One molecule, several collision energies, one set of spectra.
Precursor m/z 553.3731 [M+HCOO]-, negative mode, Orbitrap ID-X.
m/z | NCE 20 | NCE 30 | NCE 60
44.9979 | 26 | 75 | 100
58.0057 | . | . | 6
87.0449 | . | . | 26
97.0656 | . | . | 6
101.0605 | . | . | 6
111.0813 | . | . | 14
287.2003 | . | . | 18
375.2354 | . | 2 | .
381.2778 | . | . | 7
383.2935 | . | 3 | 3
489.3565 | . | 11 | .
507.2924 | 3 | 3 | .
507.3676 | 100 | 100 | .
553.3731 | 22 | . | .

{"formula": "C30H52O6", "class": "Prenol lipids / Triterpenoids", "np_class": "Terpenoids / Triterpenoids / Lanostane, Tirucallane and Euphane triterpenoids", "name": "Fasciculol C", "smiles": "CC(C)(O)C(O)CCC(CO)C1CCC2(C)C3=C(CC(O)C12C)C1(C)CC(O)C(O)C(C)(C)C1CC3"}
